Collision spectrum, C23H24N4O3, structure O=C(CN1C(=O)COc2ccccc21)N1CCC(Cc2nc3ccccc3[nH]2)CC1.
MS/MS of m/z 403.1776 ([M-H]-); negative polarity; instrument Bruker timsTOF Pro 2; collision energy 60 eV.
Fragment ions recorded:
        Product m/z  relative abundance          Annotation
            214.136                 100           C13H16N3-
            130.053                  52             C8H6N2-
            120.045                  10             C7H6NO-
            185.108                   7           C12H13N2-
            118.030                   6             C7H4NO-
            148.040                   6            C8H6NO2-
            197.108                   4           C13H13N2-
            212.120                   3           C13H14N3-
            170.084                   3           C8H12NO3-
Collision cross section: 195.3
